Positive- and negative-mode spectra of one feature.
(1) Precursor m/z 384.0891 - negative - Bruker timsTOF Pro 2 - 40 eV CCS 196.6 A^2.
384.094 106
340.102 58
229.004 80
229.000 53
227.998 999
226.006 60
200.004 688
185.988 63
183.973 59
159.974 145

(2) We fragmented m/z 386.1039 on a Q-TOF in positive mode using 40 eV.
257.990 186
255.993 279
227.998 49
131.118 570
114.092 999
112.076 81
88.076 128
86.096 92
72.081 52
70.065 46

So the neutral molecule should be 385.0964 from 384.0891 as [M-H]-, 385.0966 from 386.1039 as [M+H]+.
- What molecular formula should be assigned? C17H21Cl2N3O3
- Which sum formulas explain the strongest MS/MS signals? from the [M+H]+ precursor, 255.993 C11H8Cl2NO2+, 131.118 C6H15N2O+, 114.092 C6H12NO+, 88.076 C4H10NO+, 86.096 C5H12N+
- Proposed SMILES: CN1CCOC(CNC(=O)C2CCN(c3ccc(Cl)c(Cl)c3)C2=O)C1
